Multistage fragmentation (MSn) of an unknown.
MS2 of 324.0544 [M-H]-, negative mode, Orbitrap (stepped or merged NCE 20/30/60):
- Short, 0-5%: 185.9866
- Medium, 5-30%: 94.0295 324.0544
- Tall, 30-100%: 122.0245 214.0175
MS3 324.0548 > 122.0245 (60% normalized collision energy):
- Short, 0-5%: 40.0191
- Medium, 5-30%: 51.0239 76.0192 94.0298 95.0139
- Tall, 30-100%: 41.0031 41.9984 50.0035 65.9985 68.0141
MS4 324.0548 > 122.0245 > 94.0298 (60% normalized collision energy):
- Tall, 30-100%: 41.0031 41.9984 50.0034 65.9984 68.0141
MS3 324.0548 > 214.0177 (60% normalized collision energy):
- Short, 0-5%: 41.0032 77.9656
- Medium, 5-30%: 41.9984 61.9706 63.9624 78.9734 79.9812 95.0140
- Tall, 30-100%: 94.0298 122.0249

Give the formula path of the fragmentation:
C14H14NO6S- -(C6H6O2)-> C8H8NO4S-
FORMULA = C14H15NO6S
SMILES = O=C(O)C1C=CC(NS(=O)(=O)c2ccc3c(c2)OCCO3)C1
